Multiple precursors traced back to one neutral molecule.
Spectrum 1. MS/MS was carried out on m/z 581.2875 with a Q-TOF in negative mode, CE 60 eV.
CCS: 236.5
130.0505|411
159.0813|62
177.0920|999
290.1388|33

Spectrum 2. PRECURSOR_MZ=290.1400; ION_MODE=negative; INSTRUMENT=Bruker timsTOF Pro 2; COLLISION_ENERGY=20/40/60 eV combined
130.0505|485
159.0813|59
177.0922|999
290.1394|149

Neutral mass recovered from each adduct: 291.1474 from 581.2875 as [2M-H]-, 291.1473 from 290.1400 as [M-H]-.
FORMULA: C16H21NO4
FRAGMENTS: from the [2M-H]- precursor, 290.1388 C16H20NO4-; 159.0813 C11H11O-; 130.0505 C5H8NO3-
SMILES: CC(C)(CC(=O)N1CCOCC1C(=O)O)c1ccccc1
NAME: 4-(3-methyl-3-phenylbutanoyl)morpholine-3-carboxylic acid
